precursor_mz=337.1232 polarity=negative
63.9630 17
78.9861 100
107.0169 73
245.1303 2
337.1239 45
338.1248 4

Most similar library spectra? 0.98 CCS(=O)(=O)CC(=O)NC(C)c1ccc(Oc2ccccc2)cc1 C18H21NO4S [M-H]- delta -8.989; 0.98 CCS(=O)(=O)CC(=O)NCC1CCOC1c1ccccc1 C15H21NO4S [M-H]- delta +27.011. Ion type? [M-H]-. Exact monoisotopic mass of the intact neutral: 338.1300. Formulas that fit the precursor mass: C16H22N2O4S (+1.3 ppm), C14H24F2N2OS2 (+2.0 ppm), C9H19F5N6S (-2.2 ppm), C11H20ClF5N4 (+2.4 ppm), C14H25ClFN2O2P (-6.3 ppm); 65 CHNOPSFCl formulas within 10 ppm. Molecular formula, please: C16H22N2O4S. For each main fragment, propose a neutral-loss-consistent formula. 107.0169 C3H7O2S-; 78.9861 CH3O2S-; 63.9630 O2S-. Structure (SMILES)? C(C)S(=O)(=O)CC(=O)NC1CCN(C(=O)c2ccccc2)CC1. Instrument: Bruker timsTOF Pro 2. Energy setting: 20/40/60 eV combined. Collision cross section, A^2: 186.2.
